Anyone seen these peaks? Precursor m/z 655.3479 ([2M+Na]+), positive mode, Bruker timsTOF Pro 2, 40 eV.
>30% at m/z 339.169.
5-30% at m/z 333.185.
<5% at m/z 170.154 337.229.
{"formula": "C18H24N2O3", "name": "(2S,4S)-4-methoxy-1-[2-(3-phenylcyclobutyl)acetyl]pyrrolidine-2-carboxamide", "smiles": "COC1CC(C(N)=O)N(C(=O)CC2CC(c3ccccc3)C2)C1"}
